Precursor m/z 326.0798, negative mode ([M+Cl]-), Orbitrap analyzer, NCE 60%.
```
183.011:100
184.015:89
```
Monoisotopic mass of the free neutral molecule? 291.1107
Possible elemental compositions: C15H17NO5 (-0.9 ppm), C10H17F4NO4 (+3.5 ppm), C8H14FN7O4 (+4.4 ppm), C8H14F5N5O (-5.0 ppm); 16 CHNOPSFCl formulas within 5 ppm
Give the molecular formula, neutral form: C15H17NO5
What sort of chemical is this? Benzene and substituted derivatives / Benzoic acids and derivatives
Annotated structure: OC(=O)c1ccc(NC2CC(=O)OC2C(O)C=CC)cc1
Compound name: 4-[[(2R,3R)-2-[(E,1R)-1-hydroxybut-2-enyl]-5-oxooxolan-3-yl]amino]benzoic acid
